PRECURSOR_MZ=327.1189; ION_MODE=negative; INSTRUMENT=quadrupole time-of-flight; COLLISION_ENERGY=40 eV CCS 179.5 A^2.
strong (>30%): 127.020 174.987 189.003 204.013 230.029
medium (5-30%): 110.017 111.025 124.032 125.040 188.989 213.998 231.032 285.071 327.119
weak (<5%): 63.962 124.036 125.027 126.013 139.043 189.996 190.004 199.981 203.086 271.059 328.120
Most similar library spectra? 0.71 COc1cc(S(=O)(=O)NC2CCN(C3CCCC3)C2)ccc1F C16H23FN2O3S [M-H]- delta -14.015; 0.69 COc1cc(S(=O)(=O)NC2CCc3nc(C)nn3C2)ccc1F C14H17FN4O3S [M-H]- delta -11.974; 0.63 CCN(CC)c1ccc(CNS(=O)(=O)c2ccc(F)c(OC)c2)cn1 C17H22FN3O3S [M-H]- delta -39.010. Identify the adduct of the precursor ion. [M-H]-. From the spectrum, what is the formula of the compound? C15H21FN2O3S. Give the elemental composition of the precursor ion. C15H20FN2O3S-. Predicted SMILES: C=CCN1CCC(NS(=O)(=O)c2ccc(F)c(OC)c2)CC1.
